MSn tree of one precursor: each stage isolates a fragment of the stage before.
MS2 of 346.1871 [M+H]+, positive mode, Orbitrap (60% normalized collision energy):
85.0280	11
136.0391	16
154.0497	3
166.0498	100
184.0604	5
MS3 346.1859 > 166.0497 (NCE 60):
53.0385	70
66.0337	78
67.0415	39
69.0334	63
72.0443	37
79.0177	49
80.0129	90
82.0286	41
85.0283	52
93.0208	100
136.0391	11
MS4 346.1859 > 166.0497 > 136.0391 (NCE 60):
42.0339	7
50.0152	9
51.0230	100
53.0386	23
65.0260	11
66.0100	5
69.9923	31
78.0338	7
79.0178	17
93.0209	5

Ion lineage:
C17H24N5O3+ -(C9H16N4)-> C8H8NO3+ -(CH2O)-> C7H6NO2+
{"formula": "C17H23N5O3", "smiles": "CCc1nc(C2CCN(C(=O)c3ccc(OC)nc3OC)CC2)n[nH]1", "name": "3-[4-(5-ETHYL-4H-1,2,4-TRIAZOL-3-YL)PIPERIDINE-1-CARBONYL]-2,6-DIMETHOXYPYRIDINE"}
